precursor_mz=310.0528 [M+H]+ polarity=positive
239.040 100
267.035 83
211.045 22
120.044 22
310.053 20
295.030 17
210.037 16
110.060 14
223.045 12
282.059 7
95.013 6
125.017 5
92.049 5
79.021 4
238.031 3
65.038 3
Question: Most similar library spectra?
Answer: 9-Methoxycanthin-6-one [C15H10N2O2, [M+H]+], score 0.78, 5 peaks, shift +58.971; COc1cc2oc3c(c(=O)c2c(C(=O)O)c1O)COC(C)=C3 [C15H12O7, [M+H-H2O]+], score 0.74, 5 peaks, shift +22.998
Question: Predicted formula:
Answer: C17H11NO3S
Question: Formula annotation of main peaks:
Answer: 295.030 C16H9NO3S+, 282.059 C16H12NO2S+, 267.035 C15H9NO2S+
Question: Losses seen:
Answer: CH3 (a methyl radical) to 295.030, CO (carbon monoxide) to 282.059
Question: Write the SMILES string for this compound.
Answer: c1c(-c2nc3ccccc3s2)c(=O)oc2ccc(OC)cc12
Question: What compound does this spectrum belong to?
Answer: 3-(2-Benzothiazolyl)-6-methoxycoumarin
Question: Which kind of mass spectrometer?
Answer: Orbitrap ID-X
Question: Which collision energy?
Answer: 60% (normalized)
